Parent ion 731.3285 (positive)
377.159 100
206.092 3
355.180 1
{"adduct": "[2M+Na]+", "neutral_mass": "354.1692", "formula": "C19H22N4O3", "fragments": "377.159 C19H22N4NaO3+", "name": "2-[(2R,4S)-4-methoxy-2-(5-methyl-1,3,4-oxadiazol-2-yl)pyrrolidine-1-carbonyl]-4,5-dimethyl-1H-indole", "smiles": "O(C)C1CC(c2nnc(C)o2)N(C(=O)c2cc3c(C)c(C)ccc3[nH]2)C1", "instrument": "Bruker timsTOF Pro 2", "collision_energy": "stepped 20/40/60 eV", "ccs": "266.4"}
